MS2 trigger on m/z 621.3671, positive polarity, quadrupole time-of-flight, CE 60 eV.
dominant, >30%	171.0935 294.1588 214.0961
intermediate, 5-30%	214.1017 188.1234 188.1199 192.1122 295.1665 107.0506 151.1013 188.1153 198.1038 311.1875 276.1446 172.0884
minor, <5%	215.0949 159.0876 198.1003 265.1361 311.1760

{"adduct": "[2M+H]+", "formula": "C18H22N4O", "groups": "amide; primary amine; benzene ring; pyrazole", "smiles": "NC1CC(C(=O)NCCc2ccnn2-c2ccccc2)C2CC12"}
